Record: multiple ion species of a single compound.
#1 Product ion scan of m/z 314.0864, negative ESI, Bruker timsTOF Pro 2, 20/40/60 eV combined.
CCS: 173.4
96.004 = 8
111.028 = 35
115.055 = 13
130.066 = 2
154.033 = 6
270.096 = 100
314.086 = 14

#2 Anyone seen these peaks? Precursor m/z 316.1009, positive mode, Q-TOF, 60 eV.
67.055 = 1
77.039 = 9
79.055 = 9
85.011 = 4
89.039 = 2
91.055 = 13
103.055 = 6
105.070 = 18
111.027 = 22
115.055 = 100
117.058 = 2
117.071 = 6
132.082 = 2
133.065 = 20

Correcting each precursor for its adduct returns 315.0937 from 314.0864 as [M-H]-; 315.0936 from 316.1009 as [M+H]+.
formula	C17H17NO3S
fragments	from the [M+H]+ precursor, 133.065 C9H9O+; 115.055 C9H7+; 111.027 C6H7S+; 105.070 C8H9+; 91.055 C7H7+
smiles	CC(C(=O)NC1CC(C(=O)O)c2ccccc21)c1cccs1
